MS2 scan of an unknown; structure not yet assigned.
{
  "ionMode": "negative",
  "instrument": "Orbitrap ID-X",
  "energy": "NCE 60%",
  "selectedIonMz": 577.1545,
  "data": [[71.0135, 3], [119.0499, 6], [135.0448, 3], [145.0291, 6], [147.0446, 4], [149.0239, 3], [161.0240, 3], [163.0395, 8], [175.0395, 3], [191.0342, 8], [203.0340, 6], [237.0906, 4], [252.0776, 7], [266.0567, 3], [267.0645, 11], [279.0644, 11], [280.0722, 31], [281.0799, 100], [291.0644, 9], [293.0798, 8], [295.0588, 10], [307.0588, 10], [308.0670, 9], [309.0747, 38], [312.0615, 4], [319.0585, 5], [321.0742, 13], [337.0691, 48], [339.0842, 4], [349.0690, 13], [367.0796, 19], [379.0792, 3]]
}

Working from [M-H]-: M = 577.1545 + 1.0073 = 578.1618 Da.
Only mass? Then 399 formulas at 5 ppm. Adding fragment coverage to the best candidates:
C24H30N6O7S2 +0.1 ppm, 100%
C30H28FN2O7P -0.1 ppm, 100%
C27H30O14 -3.1 ppm, 100%
Tie-break: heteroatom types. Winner C27H30O14 (-3.1 ppm, RDBE 13); runner-up C24H30N6O7S2 needs more element kinds.
Assign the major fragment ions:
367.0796 C20H15O7-, loss of C7H14O7
349.0690 C20H13O6-, loss of C7H16O8
337.0691 C19H13O6-, loss of C8H16O8
321.0742 C19H13O5-, loss of C8H16O9
309.0747 C18H13O5-, loss of C9H16O9
281.0799 C17H13O4-, loss of C10H16O10
280.0722 C17H12O4-, loss of C10H17O10
279.0644 C17H11O4-, loss of C10H18O10
267.0645 C16H11O4-, loss of C11H18O10
Biosynthetic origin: Shikimates and Phenylpropanoids; Flavonoids; Flavones
Answer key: chrisin-6,8-C-glycoside (C27H30O14); SMILES O=c1cc(-c2ccccc2)oc2c(C3OC(CO)C(O)C(O)C3O)c(O)c(C3OC(CO)C(O)C(O)C3O)c(O)c12
